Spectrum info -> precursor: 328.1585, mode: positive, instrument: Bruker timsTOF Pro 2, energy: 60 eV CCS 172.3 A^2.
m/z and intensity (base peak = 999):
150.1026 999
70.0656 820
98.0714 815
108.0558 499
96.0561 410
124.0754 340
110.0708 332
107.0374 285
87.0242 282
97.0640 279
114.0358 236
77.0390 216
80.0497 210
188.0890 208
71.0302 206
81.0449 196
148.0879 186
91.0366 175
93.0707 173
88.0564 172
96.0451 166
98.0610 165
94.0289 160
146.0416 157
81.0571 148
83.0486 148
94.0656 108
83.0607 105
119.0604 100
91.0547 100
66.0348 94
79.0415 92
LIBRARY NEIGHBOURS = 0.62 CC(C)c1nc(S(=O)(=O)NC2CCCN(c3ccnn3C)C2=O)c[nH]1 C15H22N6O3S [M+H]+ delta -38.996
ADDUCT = [M+H]+
CANDIDATE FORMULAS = C14H19F2N5O2 (+1.7 ppm), C19H22ClN3 (+3.1 ppm), C12H18F5N5 (+9.1 ppm), C13H21N5O5 (-9.3 ppm); 35 CHNOPSFCl formulas within 10 ppm
FORMULA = C14H19F2N5O2
FRAGMENTS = 150.1026 C8H12N3+, 124.0754 C7H10NO+, 110.0708 C5H8N3+, 108.0558 C5H6N3+, 98.0714 C4H8N3+, 96.0561 C4H6N3+, 80.0497 C5H6N+, 70.0656 C4H8N+
RDBE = 7
SMILES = C1(NC(=O)NC2CC(F)(F)C2)CCCN(c2ccn(C)n2)C1=O
